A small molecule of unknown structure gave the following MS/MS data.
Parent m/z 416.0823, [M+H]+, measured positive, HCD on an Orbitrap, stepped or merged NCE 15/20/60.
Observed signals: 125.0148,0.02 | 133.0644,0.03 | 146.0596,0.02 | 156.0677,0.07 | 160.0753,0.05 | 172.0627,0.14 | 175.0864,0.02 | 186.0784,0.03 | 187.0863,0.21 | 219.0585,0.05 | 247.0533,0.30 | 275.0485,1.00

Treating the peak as [M+H]+ leaves a neutral of 416.0823 - 1.0073 = 415.0750 Da.
Taking C20H18ClN3O3S from the 115 candidates at 5 ppm (-1.7 ppm error, RDBE 13).
Interpreting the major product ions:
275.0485 C13H11N2O3S+, loss of C7H8ClN
247.0533 C12H11N2O2S+, loss of C8H8ClNO
219.0585 C11H11N2OS+, loss of C9H8ClNO2
These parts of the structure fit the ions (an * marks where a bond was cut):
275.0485 *C(=O)CSc1nccn(-c2ccc(OC)cc2)c1=O
247.0533 *CSc1nccn(-c2ccc(OC)cc2)c1=O
219.0585 *CSc1nccn(-c2ccc(*)cc2)c1=O
Annotation: COc1ccc(-n2ccnc(SCC(=O)NCc3ccccc3Cl)c2=O)cc1, C20H18ClN3O3S
